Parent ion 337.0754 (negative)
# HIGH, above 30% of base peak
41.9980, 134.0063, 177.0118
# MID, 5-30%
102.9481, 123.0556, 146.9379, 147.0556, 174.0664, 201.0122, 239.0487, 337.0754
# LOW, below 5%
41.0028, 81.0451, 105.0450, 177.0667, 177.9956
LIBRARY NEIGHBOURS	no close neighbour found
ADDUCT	[M-H]-
FORMULA	C17H14N4O2S
FRAGMENTS	177.0118 C8H5N2OS-, 174.0664 C9H8N3O-, 147.0556 C8H7N2O-, 134.0063 C7H4NS-, 105.0450 C6H5N2-, 81.0451 C4H5N2-, 41.9980 CNO-, 41.0028 C2HO-
DIAGNOSTIC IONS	41.9980 = cyanate
RDBE	13
SMILES	Cn1nccc1-c1ccc(CNC(=O)c2ccc3ncsc3c2)o1
INSTRUMENT	Orbitrap ID-X
COLLISION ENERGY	NCE 45%
